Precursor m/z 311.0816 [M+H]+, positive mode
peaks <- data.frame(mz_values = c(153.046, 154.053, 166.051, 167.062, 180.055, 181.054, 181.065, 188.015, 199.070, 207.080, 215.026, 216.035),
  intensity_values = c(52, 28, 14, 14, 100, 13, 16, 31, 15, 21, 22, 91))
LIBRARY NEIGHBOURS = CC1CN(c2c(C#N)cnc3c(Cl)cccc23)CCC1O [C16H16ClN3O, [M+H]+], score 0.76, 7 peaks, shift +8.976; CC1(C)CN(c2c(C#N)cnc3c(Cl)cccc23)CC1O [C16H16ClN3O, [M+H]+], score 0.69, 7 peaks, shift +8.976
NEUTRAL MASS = 310.0734
FORMULA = C15H11ClN6
FRAGMENTS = 216.035 C11H7ClN3+, 188.015 C10H5ClN2+, 180.055 C11H6N3+
GROUPS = nitrile; benzene ring; pyridine; aryl chloride
SMILES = N#Cc1cnc2c(Cl)cccc2c1N1CCn2ncnc2C1
NAME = 8-chloro-4-{5H,6H,7H,8H-[1,2,4]triazolo[1,5-a]pyrazin-7-yl}quinoline-3-carbonitrile
INSTRUMENT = Bruker timsTOF Pro 2
COLLISION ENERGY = 60 eV
CCS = 242.2
